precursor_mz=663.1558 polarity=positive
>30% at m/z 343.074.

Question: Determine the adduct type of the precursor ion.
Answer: [2M+Na]+
Question: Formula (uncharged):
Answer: C15H16N2O4S
Question: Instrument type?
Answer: Bruker timsTOF Pro 2
Question: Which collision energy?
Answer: 60 eV
Question: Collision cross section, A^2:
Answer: 237.9
